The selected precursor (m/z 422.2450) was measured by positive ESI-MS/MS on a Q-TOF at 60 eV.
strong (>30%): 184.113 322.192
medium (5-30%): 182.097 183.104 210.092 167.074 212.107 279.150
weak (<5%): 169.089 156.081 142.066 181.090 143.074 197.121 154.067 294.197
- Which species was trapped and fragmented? [M+H]+
- What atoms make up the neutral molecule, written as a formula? C25H31N3O3
- Putative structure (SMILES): Cc1ccc2nc(C3CC3)cc(C(=O)N3CC4CN(C(=O)OC(C)(C)C)CC4C3)c2c1
